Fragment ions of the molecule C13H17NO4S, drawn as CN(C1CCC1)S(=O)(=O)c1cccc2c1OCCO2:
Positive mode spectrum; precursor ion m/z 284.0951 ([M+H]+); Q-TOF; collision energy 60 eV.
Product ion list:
(77.039, 7) "C6H5+"
(79.018, 10) "C5H3O+"
(107.014, 100) "C6H3O2+"
CCS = 155.1
